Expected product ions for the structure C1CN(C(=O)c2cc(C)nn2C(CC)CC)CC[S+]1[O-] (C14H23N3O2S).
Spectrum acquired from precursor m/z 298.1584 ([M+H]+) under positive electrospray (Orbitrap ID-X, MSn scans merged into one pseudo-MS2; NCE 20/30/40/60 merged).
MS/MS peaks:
42.034:5[C2H4N+] 53.002:3[C3HO+] 53.039:18[C4H5+] 54.034:29[C3H4N+] 56.049:6[C3H6N+] 58.982:2[CHNS+] 74.006:14[C2H4NS+] 102.037:14[C4H8NS+] 109.040:100[C5H5N2O+] 123.055:2 127.050:44 152.082:4[C7H10N3O+] 179.118:3[C10H15N2O+] 210.070:47[C9H12N3OS+] 228.080:20[C9H14N3O2S+] 298.158:5[C14H24N3O2S+]
